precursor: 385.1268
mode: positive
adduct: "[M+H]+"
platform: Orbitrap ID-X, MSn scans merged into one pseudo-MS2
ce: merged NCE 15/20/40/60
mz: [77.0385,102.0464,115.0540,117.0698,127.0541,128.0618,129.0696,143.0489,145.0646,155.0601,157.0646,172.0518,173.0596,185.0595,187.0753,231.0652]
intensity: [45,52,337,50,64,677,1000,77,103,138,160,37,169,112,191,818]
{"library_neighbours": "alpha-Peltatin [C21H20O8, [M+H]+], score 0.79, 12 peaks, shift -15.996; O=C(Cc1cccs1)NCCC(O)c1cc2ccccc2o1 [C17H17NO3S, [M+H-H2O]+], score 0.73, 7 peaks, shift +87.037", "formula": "C21H20O7", "precursor_ion": "C21H21O7+", "fragments": "231.0652 C13H11O4+, 187.0753 C12H11O2+, 129.0696 C10H9+, 128.0618 C10H8+, 115.0540 C9H7+", "rdbe": "12", "class": "Lignans, neolignans and related compounds / Lignan lactones", "smiles": "COc1cc(C2c3cc4c(cc3CC3COC(=O)C32)OCO4)cc(OC)c1O", "name": "4'-Demethyldeoxypodophyllotoxin"}
